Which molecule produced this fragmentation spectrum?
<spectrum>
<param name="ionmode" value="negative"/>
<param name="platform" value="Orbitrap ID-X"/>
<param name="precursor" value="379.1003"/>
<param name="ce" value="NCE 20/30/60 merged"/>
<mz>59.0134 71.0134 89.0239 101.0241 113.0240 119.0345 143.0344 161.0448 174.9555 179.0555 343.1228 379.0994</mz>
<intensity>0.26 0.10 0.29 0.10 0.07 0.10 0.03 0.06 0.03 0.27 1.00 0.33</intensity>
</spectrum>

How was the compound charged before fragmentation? [M+Cl]-
Suggest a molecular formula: C12H24O11
Structure, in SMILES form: OCC(O)C(O)C(OC1OC(CO)C(O)C(O)C1O)C(O)CO
In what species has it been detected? Helianthus annuus
